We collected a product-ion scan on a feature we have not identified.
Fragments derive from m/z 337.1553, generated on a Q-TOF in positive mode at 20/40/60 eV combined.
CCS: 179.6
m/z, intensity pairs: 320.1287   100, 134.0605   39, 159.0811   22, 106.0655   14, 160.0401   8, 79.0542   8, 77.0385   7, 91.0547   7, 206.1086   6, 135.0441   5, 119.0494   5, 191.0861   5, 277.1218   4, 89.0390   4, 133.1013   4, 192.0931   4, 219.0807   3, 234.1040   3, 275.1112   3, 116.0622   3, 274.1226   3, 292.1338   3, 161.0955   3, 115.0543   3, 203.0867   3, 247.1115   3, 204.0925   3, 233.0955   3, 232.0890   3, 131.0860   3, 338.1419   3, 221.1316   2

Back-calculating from [M+H]+, 337.1553 - 1.0073 yields a neutral mass of 336.1480 Da.
Got 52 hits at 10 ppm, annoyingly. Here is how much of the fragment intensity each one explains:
C11H22FN6O3P +1.5 ppm, 91%
C20H20N2O3 +1.9 ppm, 98%
C10H18F2N8O3 +3.1 ppm, 92%
C14H21N6O2P +4.9 ppm, 96%
C13H17FN8O2 +6.5 ppm, 98%
Equal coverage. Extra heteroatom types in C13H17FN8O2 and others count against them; C20H20N2O3 stands (+1.9 ppm, RDBE 12).
Fragment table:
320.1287 C20H18NO3+, loss of ammonia (H3N)
160.0401 C9H6NO2+, loss of C11H15NO
159.0811 C11H11O+, loss of C9H10N2O2
134.0605 C8H8NO+, loss of C12H13NO2
106.0655 C7H8N+, loss of C13H13NO3
79.0542 C6H7+, loss of C14H14N2O3
77.0385 C6H5+, loss of C14H16N2O3; phenyl
Cleaved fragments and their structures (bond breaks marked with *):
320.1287 *C(=O)c1cccc(CNC(=O)Cc2coc3c(C)c(C)ccc23)c1
160.0401 *C(=O)NCc1cccc(C(*)=O)c1
159.0811 *Cc1coc2c(C)c(C)ccc12
134.0605 *Cc1cccc(C(N)=O)c1
Candidate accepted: Cc1ccc2c(CC(=O)NCc3cccc(C(N)=O)c3)coc2c1C, C20H20N2O3.
